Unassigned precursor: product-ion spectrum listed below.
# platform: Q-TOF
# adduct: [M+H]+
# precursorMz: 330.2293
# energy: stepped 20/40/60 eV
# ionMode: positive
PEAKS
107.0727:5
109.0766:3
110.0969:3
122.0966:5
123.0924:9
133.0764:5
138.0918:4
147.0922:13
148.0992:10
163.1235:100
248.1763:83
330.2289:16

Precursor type [M+H]+; M(neutral) = 330.2293 - 1.0073 = 329.2220 Da.
The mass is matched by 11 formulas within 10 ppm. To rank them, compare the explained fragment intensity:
C18H27N5O +1.4 ppm, 100%
C15H28FN5O2 -2.1 ppm, 58%
C16H32N3O2P -3.6 ppm, 58%
C15H31N5OS -8.8 ppm, 58%
C17H32ClN3O -4.2 ppm, 12%
Fragment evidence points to C18H27N5O; deviation +1.4 ppm, 8 rings plus double bonds.
Fragment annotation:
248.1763 C14H22N3O+, loss of C4H6N2
163.1235 C10H15N2+, loss of C8H13N3O
148.0992 C9H12N2+, loss of C9H16N3O
147.0922 C9H11N2+, loss of C9H17N3O
133.0764 C8H9N2+, loss of C10H19N3O
123.0924 C7H11N2+, loss of C11H17N3O
122.0966 C8H12N+, loss of C10H16N4O
Here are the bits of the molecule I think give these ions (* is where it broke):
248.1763 *CCCC(=O)N1CCCC1c1c(C)nn(C)c1C
163.1235 *CCCC(*)c1c(C)nn(C)c1C
148.0992 *CCC(*)c1c(C)nn(C)c1C
147.0922 *CCC(*)c1c(C)nn(C)c1C
What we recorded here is 4-(2-methyl-1H-imidazol-1-yl)-1-[2-(1,3,5-trimethyl-1H-pyrazol-4-yl)pyrrolidin-1-yl]butan-1-one, with formula C18H27N5O and SMILES C1CCC(c2c(C)nn(C)c2C)N1C(=O)CCCn1ccnc1C.
